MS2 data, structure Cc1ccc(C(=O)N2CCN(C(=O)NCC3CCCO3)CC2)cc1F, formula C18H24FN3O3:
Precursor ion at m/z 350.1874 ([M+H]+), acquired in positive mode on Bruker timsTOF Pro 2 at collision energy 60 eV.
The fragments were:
> 30 %:
109.045 / 137.040
5–30 %:
83.030
Ion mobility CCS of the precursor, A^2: 183.7
